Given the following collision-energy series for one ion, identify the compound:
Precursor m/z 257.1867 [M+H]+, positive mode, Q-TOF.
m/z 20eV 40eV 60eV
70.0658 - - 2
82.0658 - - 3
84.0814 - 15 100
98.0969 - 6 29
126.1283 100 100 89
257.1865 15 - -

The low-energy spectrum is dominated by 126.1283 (C8H16N+), the high-energy spectrum by 84.0814 (C5H10N+).
fragments: 126.1283 C8H16N+, 98.0969 C6H12N+, 84.0814 C5H10N+
formula: C13H24N2O3
smiles: C1(C(=O)N(C)CCC(=O)O)CCCCN1CCC
